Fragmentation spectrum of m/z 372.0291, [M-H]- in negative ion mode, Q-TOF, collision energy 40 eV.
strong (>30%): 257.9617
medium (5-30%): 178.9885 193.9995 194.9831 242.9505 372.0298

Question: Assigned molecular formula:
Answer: C13H15ClF3NO4S
Question: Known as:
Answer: 4-chloro-N-[(3-hydroxy-2-methyloxolan-3-yl)methyl]-3-(trifluoromethyl)benzene-1-sulfonamide
Question: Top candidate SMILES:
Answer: CC1OCCC1(O)CNS(=O)(=O)c1ccc(Cl)c(C(F)(F)F)c1
